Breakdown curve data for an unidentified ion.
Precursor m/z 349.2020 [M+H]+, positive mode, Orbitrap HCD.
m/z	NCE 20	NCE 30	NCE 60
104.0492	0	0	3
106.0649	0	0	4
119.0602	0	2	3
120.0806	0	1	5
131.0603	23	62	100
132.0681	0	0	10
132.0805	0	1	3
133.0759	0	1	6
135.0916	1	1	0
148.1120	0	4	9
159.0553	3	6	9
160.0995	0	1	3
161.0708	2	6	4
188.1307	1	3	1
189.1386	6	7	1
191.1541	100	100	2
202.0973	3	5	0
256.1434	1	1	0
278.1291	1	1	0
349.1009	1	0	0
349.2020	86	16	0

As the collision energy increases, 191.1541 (C12H19N2+) gives way to 131.0603 (C8H7N2+) as the dominant ion.
1. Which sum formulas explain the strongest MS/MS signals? 191.1541 C12H19N2+; 132.0681 C8H8N2+; 131.0603 C8H7N2+
2. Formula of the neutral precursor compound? C21H24N4O
3. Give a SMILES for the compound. CCC1CN(c2ccccc2)CCN1C(=O)Cc1c[nH]c2ncccc12
